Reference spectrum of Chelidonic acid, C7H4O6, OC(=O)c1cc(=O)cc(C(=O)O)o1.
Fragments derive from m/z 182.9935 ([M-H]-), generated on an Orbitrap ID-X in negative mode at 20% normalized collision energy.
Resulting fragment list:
+++, 30-100%	67.0185 [C4H3O-]
++, 5-30%	139.0032 [C6H3O4-] 41.0029
